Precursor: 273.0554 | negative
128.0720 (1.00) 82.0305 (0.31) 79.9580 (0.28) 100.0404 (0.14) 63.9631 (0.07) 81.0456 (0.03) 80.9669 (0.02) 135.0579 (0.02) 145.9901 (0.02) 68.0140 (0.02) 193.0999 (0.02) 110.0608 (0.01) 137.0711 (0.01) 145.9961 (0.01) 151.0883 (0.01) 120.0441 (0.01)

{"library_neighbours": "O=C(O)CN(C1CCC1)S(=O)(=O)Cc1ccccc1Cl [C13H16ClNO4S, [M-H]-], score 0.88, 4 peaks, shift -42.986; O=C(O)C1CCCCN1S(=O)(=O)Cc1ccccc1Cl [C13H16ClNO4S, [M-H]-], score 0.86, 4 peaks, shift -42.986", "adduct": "[M-H]-", "neutral_mass": "274.0623", "formula": "C10H14N2O5S", "fragments": "128.0720 C6H10NO2-; 100.0404 C4H6NO2-; 82.0305 C4H4NO-; 79.9580 O3S-; 63.9631 O2S-", "smiles": "O=C(O)CN(C1CCC1)S(=O)(=O)Cc1ccon1", "instrument": "Bruker timsTOF Pro 2", "collision_energy": "40 eV", "ccs": "156.1"}
